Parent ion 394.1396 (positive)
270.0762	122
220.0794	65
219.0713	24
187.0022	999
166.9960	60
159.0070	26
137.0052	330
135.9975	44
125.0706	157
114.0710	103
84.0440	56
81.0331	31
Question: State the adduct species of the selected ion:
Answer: [M+H]+
Question: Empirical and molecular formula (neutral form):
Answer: C19H21F2N3O2S
Question: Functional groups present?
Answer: amide; thioether; benzene ring; piperidine; pyrimidine
Question: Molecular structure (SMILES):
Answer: C(=O)(c1ccccc1SC(F)F)N1CCCC(Oc2cc(C)nc(C)n2)C1
Question: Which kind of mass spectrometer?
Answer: Orbitrap ID-X
Question: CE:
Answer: NCE 60%
